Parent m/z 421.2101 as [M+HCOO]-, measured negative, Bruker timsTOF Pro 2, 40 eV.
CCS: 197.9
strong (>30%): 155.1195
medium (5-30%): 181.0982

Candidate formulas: C14H31F3N4O2S (-0.2 ppm), C19H28N4O4 (+2.2 ppm), C14H28F4N4O3 (+5.7 ppm), C16H29F5N2O2 (-8.0 ppm), C15H24N10O2 (+9.4 ppm); 45 CHNOPSFCl formulas within 10 ppm. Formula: C19H28N4O4. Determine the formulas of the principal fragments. 181.0982 C9H13N2O2-; 155.1195 C8H15N2O-. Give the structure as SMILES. O=C(COc1ccc(CNC(=O)NCC(=O)NC2CCCCC2)cc1)NC.
